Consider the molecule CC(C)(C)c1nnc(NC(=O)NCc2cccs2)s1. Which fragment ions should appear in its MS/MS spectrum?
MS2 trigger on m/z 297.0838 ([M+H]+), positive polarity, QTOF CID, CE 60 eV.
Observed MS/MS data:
peaks = [(75.002, 147), (84.986, 34), (97.012, 1000), (102.013, 719), (116.054, 20), (127.992, 152), (128.028, 135), (142.044, 112), (143.052, 89), (158.075, 131)]
Ion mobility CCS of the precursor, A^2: 170.9
